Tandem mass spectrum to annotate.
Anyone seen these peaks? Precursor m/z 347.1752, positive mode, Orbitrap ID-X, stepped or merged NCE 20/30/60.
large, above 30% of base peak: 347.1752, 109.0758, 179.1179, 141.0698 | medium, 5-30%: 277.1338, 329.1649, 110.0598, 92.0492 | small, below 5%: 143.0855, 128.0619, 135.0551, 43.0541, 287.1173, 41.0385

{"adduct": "[M+H]+", "neutral_losses": "H2O (water) to 329.1649", "formula": "C22H22N2O2", "smiles": "CC(C)C(=O)Nc1cccc(NC(=O)Cc2cccc3ccccc23)c1"}
